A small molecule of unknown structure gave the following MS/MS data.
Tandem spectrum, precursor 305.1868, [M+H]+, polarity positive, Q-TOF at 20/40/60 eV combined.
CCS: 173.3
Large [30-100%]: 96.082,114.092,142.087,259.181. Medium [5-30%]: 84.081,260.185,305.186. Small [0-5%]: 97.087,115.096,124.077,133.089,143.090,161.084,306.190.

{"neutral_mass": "304.1787", "precursor_ion": "C17H25N2O3+", "fragments": "259.181 C16H23N2O+, 142.087 C7H12NO2+, 114.092 C6H12NO+, 96.082 C6H10N+, 84.081 C5H10N+", "neutral_losses": "CH2O2 (formic acid (or H2O + CO)) to 259.181", "formula": "C17H24N2O3", "rdbe": "7", "groups": "carboxylic acid; amide; tertiary amine; benzene ring; pyrrolidine", "smiles": "Cc1cc(C)c(NC(=O)CN2CCCC2(C)C(=O)O)c(C)c1"}
